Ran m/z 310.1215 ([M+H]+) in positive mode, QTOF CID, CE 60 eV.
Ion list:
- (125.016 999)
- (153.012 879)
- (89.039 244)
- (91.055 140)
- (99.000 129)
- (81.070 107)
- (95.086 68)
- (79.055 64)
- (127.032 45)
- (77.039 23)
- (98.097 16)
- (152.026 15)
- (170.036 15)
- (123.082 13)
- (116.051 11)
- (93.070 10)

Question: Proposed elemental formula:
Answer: C16H20ClNO3
Question: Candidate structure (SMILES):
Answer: Cc1ccc(C(=O)NC2(CC(=O)O)CCCCC2)c(Cl)c1
Question: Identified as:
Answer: 2-[1-(2-chloro-4-methylbenzamido)cyclohexyl]acetic acid
